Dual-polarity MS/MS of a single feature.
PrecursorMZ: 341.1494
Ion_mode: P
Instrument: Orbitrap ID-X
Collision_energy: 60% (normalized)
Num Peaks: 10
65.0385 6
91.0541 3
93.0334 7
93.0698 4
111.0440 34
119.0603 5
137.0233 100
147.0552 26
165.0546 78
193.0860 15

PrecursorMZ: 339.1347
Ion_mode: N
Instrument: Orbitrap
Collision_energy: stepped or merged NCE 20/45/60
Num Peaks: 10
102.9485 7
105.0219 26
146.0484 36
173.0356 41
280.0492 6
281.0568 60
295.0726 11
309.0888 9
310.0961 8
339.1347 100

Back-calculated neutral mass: 340.1421 from 341.1494 as [M+H]+; 340.1420 from 339.1347 as [M-H]-.
Which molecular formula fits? C19H20N2O4. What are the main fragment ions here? from the [M-H]- precursor, 309.0888 C17H13N2O4-, 295.0726 C16H11N2O4-, 281.0568 C15H9N2O4-, 173.0356 C9H5N2O2-, 146.0484 C8H6N2O-. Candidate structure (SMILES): c1(NC(=O)c2ccc(OCC)c(OCC)c2)ccc2c(c1)CC(=O)N2.
